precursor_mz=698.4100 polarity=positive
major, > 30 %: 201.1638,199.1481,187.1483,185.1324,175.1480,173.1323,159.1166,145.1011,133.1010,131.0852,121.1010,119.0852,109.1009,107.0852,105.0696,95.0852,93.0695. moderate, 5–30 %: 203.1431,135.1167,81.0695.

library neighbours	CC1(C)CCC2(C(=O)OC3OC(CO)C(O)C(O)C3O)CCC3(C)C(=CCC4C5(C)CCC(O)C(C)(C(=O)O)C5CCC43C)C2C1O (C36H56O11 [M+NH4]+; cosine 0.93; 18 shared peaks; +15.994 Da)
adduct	[M+NH4]+
formula	C36H56O12
fragments	185.1324 C14H17+; 145.1011 C11H13+; 119.0852 C9H11+
class	Prenol lipids / Triterpenoids
np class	Terpenoids > Triterpenoids
name	Bartogenic acid 28-O-b-D-glucopyranosyl
smiles	CC1(C)CCC2(C(=O)OC3OC(CO)C(O)C(O)C3O)CCC3(C)C(=CCC4C5(C)CC(O)C(O)C(C)(C(=O)O)C5CCC43C)C2C1O
reported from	Quercus robur, Barringtonia acutangula
instrument	Orbitrap ID-X
collision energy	NCE 60
